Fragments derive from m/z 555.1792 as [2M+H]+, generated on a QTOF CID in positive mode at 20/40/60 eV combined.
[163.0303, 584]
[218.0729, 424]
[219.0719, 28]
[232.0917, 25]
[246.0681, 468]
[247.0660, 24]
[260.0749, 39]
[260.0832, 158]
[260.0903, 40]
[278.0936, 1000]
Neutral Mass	277.0863
Formula	C13H12FN3O3
Precursor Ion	C26H25F2N6O6+
Fragments	278.0936 C13H13FN3O3+, 218.0729 C11H9FN3O+, 163.0303 C8H4FN2O+
Smiles	COC(=O)C1(NC(=O)c2cc(F)cc3[nH]cnc23)CC1
